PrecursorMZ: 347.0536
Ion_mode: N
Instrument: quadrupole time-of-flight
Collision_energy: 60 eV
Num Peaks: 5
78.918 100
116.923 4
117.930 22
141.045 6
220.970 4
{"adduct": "[M-H]-", "precursor_ion": "C15H16BrN4O-", "diagnostic_ions": "78.918 = bromide", "formula": "C15H17BrN4O", "rdbe": "9", "smiles": "CC1CNCCN1C(=O)c1[nH]nc(-c2ccccc2)c1Br"}
